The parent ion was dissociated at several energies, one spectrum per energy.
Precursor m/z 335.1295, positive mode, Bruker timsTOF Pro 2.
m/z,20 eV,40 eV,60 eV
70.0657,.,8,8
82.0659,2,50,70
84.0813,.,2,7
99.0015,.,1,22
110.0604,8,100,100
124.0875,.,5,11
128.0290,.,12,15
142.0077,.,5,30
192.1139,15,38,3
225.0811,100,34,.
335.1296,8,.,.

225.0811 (C9H13N4OS+) rules the low-energy spectrum, and 110.0604 (C6H8NO+) rules the high-energy one.
Give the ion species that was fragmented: [M+H]+. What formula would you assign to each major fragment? 225.0811 C9H13N4OS+, 192.1139 C10H14N3O+, 142.0077 C4H4N3OS+, 128.0290 C4H6N3S+, 124.0875 C6H10N3+, 110.0604 C6H8NO+, 99.0015 C3H3N2S+, 82.0659 C5H8N+. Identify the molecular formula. C14H18N6O2S. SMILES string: Cc1nnc(NC(=O)CN2CCCC2c2noc(C3CC3)n2)s1.
